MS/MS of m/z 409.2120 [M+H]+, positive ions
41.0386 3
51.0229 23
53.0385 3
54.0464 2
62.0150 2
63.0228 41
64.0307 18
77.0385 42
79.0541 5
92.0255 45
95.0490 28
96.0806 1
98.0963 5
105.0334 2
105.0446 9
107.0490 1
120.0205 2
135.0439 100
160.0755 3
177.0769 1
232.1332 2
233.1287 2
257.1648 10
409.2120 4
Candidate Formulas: C24H28N2O4 (-0.5 ppm), C16H32N4O6S (+1.1 ppm), C18H37N2O2PS2 (+3.2 ppm); 50 CHNOPSFCl formulas within 5 ppm
Formula: C24H28N2O4
Diagnostic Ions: 135.0439 = methylenedioxybenzyl or methoxybenzoyl, 77.0385 = phenyl
Smiles: COc1ccccc1C(=O)N1CCC(COc2ccccc2C(=O)NC2CC2)CC1
Instrument: Orbitrap ID-X, MSn scans merged into one pseudo-MS2
Collision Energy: merged NCE 20/30/40/60
